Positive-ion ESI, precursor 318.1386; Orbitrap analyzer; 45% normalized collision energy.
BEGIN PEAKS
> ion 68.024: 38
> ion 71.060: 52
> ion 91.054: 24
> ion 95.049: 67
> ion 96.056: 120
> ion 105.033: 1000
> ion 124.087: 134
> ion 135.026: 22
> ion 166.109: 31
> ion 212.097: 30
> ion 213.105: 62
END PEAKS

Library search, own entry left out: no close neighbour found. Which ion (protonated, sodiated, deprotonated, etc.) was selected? [M+H]+. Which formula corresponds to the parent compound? C15H19N5OS. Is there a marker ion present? 105.033 = benzoyl. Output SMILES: c1(SCC(=O)c2ccccc2)nc(NCC)nc(NCC)n1.
